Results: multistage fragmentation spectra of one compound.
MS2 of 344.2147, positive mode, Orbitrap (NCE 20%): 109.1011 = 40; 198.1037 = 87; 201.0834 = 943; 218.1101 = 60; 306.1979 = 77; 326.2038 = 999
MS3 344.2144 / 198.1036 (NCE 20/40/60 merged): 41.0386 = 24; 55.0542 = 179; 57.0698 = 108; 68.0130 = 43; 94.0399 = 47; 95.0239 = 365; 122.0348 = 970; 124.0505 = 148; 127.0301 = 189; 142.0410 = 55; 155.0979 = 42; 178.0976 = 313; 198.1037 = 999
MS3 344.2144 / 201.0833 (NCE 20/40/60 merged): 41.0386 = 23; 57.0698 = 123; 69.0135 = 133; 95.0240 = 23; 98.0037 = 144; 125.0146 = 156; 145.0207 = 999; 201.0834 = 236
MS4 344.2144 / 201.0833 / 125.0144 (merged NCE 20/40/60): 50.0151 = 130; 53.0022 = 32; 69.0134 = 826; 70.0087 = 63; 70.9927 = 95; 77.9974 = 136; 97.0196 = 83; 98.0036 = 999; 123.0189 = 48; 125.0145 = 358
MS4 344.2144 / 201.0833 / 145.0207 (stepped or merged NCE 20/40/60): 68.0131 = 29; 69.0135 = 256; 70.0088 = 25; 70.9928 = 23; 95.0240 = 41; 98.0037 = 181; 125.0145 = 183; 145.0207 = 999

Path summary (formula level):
C17H28F2N3O2+, minus C8H15FO gives C9H13FN3O+
C17H28F2N3O2+, minus C8H17NO gives C9H11F2N2O+, minus C4H9F gives C5H2FN2O+
C17H28F2N3O2+, minus C8H17NO gives C9H11F2N2O+, minus C4H8 gives C5H3F2N2O+
Ionized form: [M+H]+. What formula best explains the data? C17H27F2N3O2. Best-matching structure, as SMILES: CC(C)Cn1ncc(C(=O)NCC2(O)CCCCCC2)c1C(F)F.
